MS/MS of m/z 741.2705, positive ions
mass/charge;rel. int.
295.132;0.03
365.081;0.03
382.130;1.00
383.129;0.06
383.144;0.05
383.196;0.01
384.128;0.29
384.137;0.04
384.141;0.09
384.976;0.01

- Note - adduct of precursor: [2M+Na]+
- Write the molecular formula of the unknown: C19H22ClN3O2
- What's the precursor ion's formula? C38H44Cl2N6NaO4+
- Calc. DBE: 10
- Instrument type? Bruker timsTOF Pro 2
- Energy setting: 60 eV
- CCS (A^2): 278.0
